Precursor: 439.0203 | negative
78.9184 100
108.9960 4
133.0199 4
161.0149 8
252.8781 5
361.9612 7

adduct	[M-H]-
formula	C17H15BrF2N4O3
class	Benzene and substituted derivatives / Benzoic acids and derivatives
smiles	Cn1cnc2c(F)c(Nc3ccc(Br)cc3F)c(C(=O)NOCCO)cc21
name	Binimetinib
instrument	Orbitrap ID-X
collision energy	NCE 60%
